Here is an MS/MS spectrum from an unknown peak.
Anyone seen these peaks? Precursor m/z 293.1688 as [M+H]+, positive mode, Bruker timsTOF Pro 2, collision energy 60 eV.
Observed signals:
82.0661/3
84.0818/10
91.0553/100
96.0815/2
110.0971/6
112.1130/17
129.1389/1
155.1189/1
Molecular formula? C16H24N2OS. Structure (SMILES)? CCN1CCC(NC(=O)CSCc2ccccc2)CC1.
